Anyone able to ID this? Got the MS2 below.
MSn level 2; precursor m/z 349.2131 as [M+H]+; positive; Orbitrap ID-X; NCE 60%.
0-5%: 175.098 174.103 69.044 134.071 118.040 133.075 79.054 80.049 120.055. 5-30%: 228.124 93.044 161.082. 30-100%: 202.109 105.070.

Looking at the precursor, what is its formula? C20H25N6+. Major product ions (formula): 228.124 C12H14N5+, 202.109 C10H12N5+, 175.098 C9H11N4+, 174.103 C10H12N3+, 161.082 C8H9N4+, 105.070 C8H9+, 93.044 C5H5N2+, 69.044 C3H5N2+. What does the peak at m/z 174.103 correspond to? C10H12N3+. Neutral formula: C20H24N6. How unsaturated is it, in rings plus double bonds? 12. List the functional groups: tertiary amine; benzene ring; piperazine; pyrazole; pyrimidine. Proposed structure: Cc1nc(N2CCN(CCc3ccccc3)CC2)cc(-n2cccn2)n1. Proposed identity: 2-methyl-4-[4-(2-phenylethyl)piperazin-1-yl]-6-(1H-pyrazol-1-yl)pyrimidine.
